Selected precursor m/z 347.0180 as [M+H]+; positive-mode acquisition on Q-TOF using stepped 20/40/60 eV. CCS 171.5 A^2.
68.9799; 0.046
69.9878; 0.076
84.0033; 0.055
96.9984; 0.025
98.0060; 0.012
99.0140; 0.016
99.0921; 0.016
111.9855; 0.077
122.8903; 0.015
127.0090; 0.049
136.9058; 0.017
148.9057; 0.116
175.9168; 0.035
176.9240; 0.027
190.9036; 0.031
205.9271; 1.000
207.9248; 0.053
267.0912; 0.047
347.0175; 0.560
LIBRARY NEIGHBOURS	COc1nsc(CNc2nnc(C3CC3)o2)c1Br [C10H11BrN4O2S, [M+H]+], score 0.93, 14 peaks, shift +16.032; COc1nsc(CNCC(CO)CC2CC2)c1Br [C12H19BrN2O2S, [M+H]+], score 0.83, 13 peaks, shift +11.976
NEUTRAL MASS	346.0099
FORMULA	C11H15BrN4O2S
FRAGMENTS	267.0912 C11H15N4O2S+; 205.9271 C5H5BrNOS+; 111.9855 C4H2NOS+
NEUTRAL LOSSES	BrH (hydrogen bromide) to 267.0912
SMILES	C(CCC)c1nnc(NCc2snc(OC)c2Br)o1
NAME	N-[(4-bromo-3-methoxy-1,2-thiazol-5-yl)methyl]-5-butyl-1,3,4-oxadiazol-2-amine
